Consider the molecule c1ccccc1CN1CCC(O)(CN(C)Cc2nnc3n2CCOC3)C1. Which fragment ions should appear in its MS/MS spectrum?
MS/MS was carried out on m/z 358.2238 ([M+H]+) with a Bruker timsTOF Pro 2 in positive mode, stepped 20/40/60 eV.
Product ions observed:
small peaks [up to 5%]: 138.067
mid-size peaks [5 to 30%]: 172.112 215.155 233.165
big peaks [over 30%]: 91.055 170.097 358.224
